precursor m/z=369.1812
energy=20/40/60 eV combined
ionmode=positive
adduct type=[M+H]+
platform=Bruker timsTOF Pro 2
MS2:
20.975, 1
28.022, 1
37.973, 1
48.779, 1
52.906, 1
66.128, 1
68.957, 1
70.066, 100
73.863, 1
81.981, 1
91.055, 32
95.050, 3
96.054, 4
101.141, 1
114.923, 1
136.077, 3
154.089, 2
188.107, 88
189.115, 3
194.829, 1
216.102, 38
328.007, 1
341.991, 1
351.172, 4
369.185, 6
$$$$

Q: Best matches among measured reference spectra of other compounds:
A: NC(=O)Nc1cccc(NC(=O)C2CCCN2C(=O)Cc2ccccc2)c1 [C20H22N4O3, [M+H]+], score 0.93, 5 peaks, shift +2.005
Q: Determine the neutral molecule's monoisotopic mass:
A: 368.1736
Q: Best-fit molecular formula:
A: C21H24N2O4
Q: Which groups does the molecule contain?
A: amide, benzene ring, morpholine, pyrrolidine, furan
Q: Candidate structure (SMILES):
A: O=C(C1CCCN1C(=O)Cc1ccccc1)N1CCOC(c2ccco2)C1
